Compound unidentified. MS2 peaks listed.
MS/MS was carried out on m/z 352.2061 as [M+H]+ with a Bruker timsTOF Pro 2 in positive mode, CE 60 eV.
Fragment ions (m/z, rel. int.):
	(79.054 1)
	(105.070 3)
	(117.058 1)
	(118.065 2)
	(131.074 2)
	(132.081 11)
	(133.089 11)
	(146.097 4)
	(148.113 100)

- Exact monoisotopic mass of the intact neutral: 351.1980
- Base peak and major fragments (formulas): 148.113 C10H14N+, 146.097 C10H12N+, 133.089 C9H11N+, 132.081 C9H10N+, 105.070 C8H9+
- Any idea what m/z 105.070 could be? C8H9+
- Seeing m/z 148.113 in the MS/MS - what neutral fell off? C8H16N2O2S
- Molecular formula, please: C18H29N3O2S
- Deduced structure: Cc1ccc(N2CCN(S(=O)(=O)N3CCC(C)CC3)CC2)c(C)c1
